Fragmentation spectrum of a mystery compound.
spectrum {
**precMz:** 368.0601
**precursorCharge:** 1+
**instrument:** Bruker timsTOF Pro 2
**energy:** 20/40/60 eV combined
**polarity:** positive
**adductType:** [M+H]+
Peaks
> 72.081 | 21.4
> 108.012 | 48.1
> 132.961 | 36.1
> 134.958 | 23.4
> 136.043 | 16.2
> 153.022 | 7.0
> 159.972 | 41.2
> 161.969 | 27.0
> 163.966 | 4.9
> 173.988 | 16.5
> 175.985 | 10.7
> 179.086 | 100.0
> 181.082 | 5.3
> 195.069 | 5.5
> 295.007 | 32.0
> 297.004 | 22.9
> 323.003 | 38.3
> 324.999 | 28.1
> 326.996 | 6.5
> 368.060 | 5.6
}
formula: C13H19Cl2N3O3S
smiles: CCCN(CC(=O)Nc1cc(Cl)ccc1Cl)S(=O)(=O)N(C)C
